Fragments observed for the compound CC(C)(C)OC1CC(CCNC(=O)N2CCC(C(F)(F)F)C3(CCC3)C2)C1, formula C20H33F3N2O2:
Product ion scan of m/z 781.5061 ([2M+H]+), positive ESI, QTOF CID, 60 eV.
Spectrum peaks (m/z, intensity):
mass_to_charge = np.array([194.1152, 200.0877, 220.0948, 317.1828, 335.1944])
i = np.array([23, 5, 67, 58, 100])
Collision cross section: 285.2
